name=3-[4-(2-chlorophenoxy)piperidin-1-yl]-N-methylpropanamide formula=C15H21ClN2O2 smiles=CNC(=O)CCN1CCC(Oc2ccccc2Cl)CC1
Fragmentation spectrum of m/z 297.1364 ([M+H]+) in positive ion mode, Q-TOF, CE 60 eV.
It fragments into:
> 30 %: 82.066 [C5H8N+]	96.082 [C6H10N+]	97.089 [C6H11N+]	125.016 [C7H6Cl+]	131.050 [C9H7O+]	141.011 [C7H6ClO+]	145.066 [C10H9O+]	146.073
CCS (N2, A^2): 169.1
